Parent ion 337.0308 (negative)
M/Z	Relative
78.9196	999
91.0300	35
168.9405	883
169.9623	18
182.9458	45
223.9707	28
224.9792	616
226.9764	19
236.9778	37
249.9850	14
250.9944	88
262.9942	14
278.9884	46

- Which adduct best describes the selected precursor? [M-H]-
- Top-ranked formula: C13H15BrN4O2
- Exercise: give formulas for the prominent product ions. 250.9944 C9H8BrN4-; 224.9792 C7H6BrN4-; 78.9196 Br-
- Any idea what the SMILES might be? COC(=O)C1CCc2nnc(-c3cc(Br)c[nH]3)n2CC1
- Which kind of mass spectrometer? Bruker timsTOF Pro 2
- Collision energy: 60 eV
- CCS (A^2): 174.3
